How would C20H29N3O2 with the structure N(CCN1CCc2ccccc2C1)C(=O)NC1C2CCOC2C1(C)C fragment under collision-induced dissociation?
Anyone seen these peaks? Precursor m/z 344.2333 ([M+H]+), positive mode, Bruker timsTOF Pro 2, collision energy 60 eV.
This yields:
79.055   0.215 C6H7+
87.055   1.000 C3H7N2O+
91.055   0.334 C7H7+
99.055   0.586 C4H7N2O+
105.070   0.229 C8H9+
117.072   0.279 C9H9+
125.097   0.269 C8H13O+
160.112   0.552 C11H14N+
